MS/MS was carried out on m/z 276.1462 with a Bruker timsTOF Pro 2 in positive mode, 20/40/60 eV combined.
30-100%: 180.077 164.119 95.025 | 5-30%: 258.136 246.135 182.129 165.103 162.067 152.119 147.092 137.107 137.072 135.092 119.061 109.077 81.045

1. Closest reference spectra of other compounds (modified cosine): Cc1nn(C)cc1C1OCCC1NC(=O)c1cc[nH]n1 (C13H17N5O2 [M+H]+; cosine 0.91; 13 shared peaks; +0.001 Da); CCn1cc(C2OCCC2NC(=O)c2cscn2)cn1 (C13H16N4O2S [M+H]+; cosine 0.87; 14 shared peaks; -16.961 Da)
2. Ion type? [M+H]+
3. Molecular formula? C13H17N5O2
4. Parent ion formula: C13H18N5O2+
5. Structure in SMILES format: CCn1cc(C2OCCC2NC(=O)c2cc[nH]n2)cn1
